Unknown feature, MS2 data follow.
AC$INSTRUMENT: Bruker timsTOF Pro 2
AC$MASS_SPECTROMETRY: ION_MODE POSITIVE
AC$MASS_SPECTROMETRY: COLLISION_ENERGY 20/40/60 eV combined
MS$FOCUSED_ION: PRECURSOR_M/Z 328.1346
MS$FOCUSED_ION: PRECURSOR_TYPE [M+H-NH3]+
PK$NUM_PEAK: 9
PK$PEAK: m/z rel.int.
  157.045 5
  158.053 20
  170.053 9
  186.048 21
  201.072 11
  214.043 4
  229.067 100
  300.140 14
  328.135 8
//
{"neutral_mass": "344.1536", "formula": "C19H21FN2O3", "rdbe": "10", "smiles": "COc1ccc(-c2ccc(C(=O)NCC(C)(C)C(N)=O)c(F)c2)cc1"}
